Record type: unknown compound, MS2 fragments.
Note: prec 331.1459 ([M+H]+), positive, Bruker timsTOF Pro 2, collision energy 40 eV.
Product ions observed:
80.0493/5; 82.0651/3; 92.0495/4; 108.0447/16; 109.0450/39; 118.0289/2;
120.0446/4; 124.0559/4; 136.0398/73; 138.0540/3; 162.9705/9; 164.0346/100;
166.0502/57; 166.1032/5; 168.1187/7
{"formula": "C18H19FN2O3", "smiles": "CCCN(Cc1ccccc1F)C(=O)c1cc(C(=O)O)cnc1C"}
